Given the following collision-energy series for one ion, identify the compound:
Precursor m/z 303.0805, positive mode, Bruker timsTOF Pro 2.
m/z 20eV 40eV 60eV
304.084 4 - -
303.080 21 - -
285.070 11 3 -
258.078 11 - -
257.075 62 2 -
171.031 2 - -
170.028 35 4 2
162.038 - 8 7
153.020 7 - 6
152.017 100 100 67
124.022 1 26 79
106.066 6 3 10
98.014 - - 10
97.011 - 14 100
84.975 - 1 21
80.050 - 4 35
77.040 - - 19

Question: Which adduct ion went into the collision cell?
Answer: [M+H]+
Question: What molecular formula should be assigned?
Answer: C15H14N2O3S
Question: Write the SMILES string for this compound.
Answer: O=C(O)Cc1cccc(NC(=O)c2csc(C3CC3)n2)c1
